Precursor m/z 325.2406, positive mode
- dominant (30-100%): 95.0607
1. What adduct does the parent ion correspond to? [M+H]+
2. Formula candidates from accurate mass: C14H30F2N4O2 (-1.1 ppm), C17H29FN4O (+2.4 ppm), C20H28N4 (+5.9 ppm), C12H32N6O2S (+8.0 ppm), C14H33FN4OS (-8.0 ppm); 11 CHNOPSFCl formulas within 10 ppm
3. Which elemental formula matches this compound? C17H29FN4O
4. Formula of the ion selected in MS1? C17H30FN4O+
5. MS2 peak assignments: 95.0607 C5H7N2+
6. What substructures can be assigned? methoxy, secondary amine, tertiary amine, pyrrolidine, pyrazole
7. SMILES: COC1CCC(NCC2CC(F)CN2Cc2cnn(C)c2)CC1
8. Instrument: Bruker timsTOF Pro 2
9. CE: 60 eV
10. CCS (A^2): 173.1
